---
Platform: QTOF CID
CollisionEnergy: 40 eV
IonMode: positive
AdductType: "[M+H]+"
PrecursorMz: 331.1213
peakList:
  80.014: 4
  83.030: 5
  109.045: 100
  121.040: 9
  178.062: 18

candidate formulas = C10H23ClN4O4S (+3.5 ppm), C16H15FN4O3 (+3.7 ppm), C8H20ClFN8OS (-4.0 ppm), C11H22O11 (-6.6 ppm), C12H24Cl2N2O4 (+8.2 ppm); 65 CHNOPSFCl formulas within 10 ppm
formula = C16H15FN4O3
fragments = 109.045 C7H6F+
groups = amide, nitrile, benzene ring, pyrimidine, aryl fluoride
smiles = Cc1c(C#N)c(=O)n(CC(=O)NCc2ccc(F)cc2)c(=O)n1C
